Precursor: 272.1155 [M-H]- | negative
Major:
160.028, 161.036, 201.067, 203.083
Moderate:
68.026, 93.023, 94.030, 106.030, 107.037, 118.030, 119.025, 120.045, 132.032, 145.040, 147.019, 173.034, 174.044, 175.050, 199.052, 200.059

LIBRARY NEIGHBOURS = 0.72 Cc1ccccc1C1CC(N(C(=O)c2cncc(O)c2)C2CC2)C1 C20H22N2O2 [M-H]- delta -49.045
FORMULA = C13H15N5O2
FRAGMENTS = 203.083 C11H11N2O2-; 175.050 C9H7N2O2-; 161.036 C8H5N2O2-; 147.019 C7H3N2O2-; 119.025 C6H3N2O-; 107.037 C4H3N4-; 106.030 C6H4NO-; 94.030 C5H4NO-
GROUPS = amide; pyridine; pyrrolidine
SMILES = O=C(c1cncc(O)c1)N1CCCC1Cn1ccnn1
NAME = 5-[(2S)-2-[(1H-1,2,3-triazol-1-yl)methyl]pyrrolidine-1-carbonyl]pyridin-3-ol
INSTRUMENT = Bruker timsTOF Pro 2
COLLISION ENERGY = 60 eV
CCS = 162.5
